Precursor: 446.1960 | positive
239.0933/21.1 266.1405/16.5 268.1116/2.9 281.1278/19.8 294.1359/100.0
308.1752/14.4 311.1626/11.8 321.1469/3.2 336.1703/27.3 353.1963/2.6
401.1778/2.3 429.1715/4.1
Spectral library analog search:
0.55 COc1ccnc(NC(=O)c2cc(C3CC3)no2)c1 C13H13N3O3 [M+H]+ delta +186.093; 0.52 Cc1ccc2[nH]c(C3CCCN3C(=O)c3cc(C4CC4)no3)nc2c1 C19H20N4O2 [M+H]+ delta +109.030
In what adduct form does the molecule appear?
[M+H]+
Formula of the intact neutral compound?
C20H27N7O3S
Inferred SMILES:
C1CC1Nc1nc(Nc2ccc(N3CCN(S(=O)(=O)CC)CC3)cc2)ncc1C(N)=O
Compound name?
Cerdulatinib
Instrument:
Orbitrap ID-X
Which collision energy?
NCE 45%
